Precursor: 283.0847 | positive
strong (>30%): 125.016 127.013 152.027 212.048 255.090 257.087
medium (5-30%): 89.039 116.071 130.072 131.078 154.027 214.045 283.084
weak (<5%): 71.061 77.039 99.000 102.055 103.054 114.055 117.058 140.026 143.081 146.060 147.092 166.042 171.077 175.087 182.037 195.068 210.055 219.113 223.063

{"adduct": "[M+H]+", "neutral_mass": "282.0771", "candidate_formulas": "C10H18O7S (+0.4 ppm), C13H15ClN2O3 (+1.1 ppm), C12H7FN8 (-1.2 ppm), C12H15N2O4P (+1.7 ppm), C10H15FO8 (+8.3 ppm); 33 CHNOPSFCl formulas within 10 ppm", "formula": "C13H15ClN2O3", "fragments": "255.090 C12H16ClN2O2+, 212.048 C10H11ClNO2+, 152.027 C8H7ClN+, 140.026 C7H7ClN+, 130.072 C5H10N2O2+, 125.016 C7H6Cl+, 116.071 C5H10NO2+, 89.039 C7H5+", "rdbe": "7", "groups": "ester, lactam, methoxy, tertiary amine, benzene ring, piperazine, aryl chloride", "smiles": "COC(=O)CN1CCNC(=O)C1c1ccccc1Cl", "name": "methyl 2-[2-(2-chlorophenyl)-3-oxopiperazin-1-yl]acetate", "instrument": "Bruker timsTOF Pro 2", "collision_energy": "20/40/60 eV combined", "ccs": "157.3"}
